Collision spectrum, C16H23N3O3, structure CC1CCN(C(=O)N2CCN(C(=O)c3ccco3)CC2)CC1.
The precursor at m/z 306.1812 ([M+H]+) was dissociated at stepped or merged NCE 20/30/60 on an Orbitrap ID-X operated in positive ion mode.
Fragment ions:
major: 55.0539 [C4H7+] 126.0908 [C7H12NO+]
moderate: 83.0851 [C6H11+] 95.0123 [C5H3O2+] 306.1803 [C16H24N3O3+]
minor: 84.0804 [C5H10N+]
